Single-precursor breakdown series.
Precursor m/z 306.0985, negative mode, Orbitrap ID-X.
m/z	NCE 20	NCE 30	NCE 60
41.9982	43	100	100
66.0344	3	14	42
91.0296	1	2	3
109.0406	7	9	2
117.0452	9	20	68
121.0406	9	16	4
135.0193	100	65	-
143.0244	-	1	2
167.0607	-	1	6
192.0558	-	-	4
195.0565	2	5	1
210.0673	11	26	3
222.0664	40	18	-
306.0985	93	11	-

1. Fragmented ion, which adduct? [M-H]-
2. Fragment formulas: 222.0664 C13H8N3O-, 210.0673 C12H8N3O-, 121.0406 C6H5N2O-, 117.0452 C7H5N2-, 66.0344 C4H4N-, 41.9982 CNO-
3. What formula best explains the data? C16H13N5O2
4. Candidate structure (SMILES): Cc1nc(Cn2cccc2C(=O)Nc2cccc(C#N)c2)no1
